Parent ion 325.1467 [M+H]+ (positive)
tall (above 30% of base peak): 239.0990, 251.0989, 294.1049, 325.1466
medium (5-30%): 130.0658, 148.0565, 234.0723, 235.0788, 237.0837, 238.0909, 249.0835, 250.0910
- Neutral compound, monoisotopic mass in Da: 324.1386
- Proposed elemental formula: C18H17FN4O
- Annotation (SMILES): CNC(=O)NCc1cn(-c2ccccc2)nc1-c1ccc(F)cc1
- Instrument: Bruker timsTOF Pro 2
- Energy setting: 20/40/60 eV combined
- CCS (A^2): 181.0
